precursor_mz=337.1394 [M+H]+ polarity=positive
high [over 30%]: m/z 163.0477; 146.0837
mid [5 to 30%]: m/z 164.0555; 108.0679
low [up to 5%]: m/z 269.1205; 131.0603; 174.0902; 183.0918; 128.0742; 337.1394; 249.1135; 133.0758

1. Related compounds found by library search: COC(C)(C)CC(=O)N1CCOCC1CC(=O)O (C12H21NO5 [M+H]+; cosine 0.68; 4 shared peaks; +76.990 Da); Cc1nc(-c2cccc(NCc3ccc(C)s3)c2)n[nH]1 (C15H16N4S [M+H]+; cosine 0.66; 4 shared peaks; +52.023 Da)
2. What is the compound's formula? C15H15F3N6
3. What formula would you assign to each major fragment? 174.0902 C9H10N4+; 164.0555 C6H7F3N2+; 163.0477 C6H6F3N2+
4. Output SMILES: C(F)(F)(F)c1cc(Cn2cc(-c3cccc(NC)c3)nn2)n(C)n1
5. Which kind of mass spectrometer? Orbitrap ID-X
6. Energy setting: NCE 30
